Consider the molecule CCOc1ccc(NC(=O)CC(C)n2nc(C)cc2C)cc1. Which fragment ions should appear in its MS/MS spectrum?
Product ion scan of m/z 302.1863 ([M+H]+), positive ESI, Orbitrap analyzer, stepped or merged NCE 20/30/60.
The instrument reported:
69.033	67	C4H5O+
97.076	55	C5H9N2+
165.102	100	C9H13N2O+
206.117	81	C12H16NO2+
284.176	17	C17H22N3O+
302.185	16	C17H24N3O2+
